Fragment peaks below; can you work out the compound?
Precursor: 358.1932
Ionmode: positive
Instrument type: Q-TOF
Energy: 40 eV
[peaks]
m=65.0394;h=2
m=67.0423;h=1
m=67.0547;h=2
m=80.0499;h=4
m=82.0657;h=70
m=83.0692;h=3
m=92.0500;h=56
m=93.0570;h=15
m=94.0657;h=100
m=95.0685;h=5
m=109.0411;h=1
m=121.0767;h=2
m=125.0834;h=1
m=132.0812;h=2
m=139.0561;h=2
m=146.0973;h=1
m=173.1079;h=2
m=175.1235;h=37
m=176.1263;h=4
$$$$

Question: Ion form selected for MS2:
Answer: [M+H]+
Question: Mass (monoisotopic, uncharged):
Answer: 357.1853
Question: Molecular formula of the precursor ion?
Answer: C20H25FN3O2+
Question: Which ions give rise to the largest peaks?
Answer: 94.0657 C6H8N+; 92.0500 C6H6N+; 82.0657 C5H8N+
Question: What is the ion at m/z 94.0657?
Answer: C6H8N+
Question: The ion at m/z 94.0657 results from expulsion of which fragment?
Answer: C14H17FN2O2
Question: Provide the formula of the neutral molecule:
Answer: C20H24FN3O2
Question: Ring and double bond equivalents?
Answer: 10
Question: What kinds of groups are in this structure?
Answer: amide, tertiary amine, benzene ring, pyridine, piperidine, aryl fluoride
Question: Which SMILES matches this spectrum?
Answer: Cc1ccc(F)c(OCC(=O)NC2CCN(Cc3cccnc3)CC2)c1
